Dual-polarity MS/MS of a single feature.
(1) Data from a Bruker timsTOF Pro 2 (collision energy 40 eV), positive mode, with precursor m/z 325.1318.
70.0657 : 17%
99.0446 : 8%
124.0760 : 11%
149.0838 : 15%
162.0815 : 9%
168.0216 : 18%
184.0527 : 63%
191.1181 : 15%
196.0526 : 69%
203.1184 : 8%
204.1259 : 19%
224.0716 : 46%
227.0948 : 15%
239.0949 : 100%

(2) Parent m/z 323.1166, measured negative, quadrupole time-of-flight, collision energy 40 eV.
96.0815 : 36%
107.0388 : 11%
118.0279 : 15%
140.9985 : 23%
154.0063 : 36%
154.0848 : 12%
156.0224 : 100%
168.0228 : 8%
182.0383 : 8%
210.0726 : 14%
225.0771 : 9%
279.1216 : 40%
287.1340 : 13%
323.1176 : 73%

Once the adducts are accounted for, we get 324.1245 from 325.1318 as [M+H]+; 324.1239 from 323.1166 as [M-H]-.
{"formula": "C16H21ClN2O3", "fragments": "from the [M+H]+ precursor, 239.0949 C12H16ClN2O+, 204.1259 C12H16N2O+, 196.0526 C10H11ClNO+, 184.0527 C9H11ClNO+, 168.0216 C8H7ClNO+", "smiles": "COc1ccc(Cl)c(N2CCN(CC3(C(=O)O)CC3)CC2)c1"}
